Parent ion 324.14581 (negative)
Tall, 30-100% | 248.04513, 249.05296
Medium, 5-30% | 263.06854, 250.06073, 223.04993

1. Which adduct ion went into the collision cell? [M-H]-
2. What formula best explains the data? C17H19N5O2
3. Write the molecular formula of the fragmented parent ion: C17H18N5O2-
4. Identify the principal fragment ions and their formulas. 263.06854 C15H9N3O2-, 250.06073 C14H8N3O2-, 249.05296 C14H7N3O2-, 248.04513 C14H6N3O2-
5. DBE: 11
6. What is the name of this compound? Pixantrone
7. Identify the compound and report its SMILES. c1cc(NCCN)c2c(c1NCCN)C(=O)c1ccncc1C2=O
8. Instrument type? Orbitrap ID-X
9. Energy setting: 60% (normalized)
